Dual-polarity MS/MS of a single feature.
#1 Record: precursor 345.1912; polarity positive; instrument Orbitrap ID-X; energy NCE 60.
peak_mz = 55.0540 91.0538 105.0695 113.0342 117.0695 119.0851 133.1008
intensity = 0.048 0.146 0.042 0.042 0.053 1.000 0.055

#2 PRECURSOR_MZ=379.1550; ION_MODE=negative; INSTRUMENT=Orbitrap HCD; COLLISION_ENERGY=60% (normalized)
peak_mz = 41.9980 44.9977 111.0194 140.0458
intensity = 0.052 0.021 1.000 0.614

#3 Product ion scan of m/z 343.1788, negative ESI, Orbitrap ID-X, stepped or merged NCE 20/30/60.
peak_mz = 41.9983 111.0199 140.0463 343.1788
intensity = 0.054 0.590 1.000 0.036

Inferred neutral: 344.1839 from 345.1912 as [M+H]+; 344.1856 from 379.1550 as [M+Cl]-; 344.1861 from 343.1788 as [M-H]-
Formula	C18H24N4O3
Fragments	from the [M-H]- precursor, 140.0463 C5H6N3O2-, 111.0199 C4H3N2O2-, 41.9983 CNO-
Smiles	CCc1ccc(C(NC(=O)N2CC3(C2)NC(=O)NC3=O)C(C)C)cc1
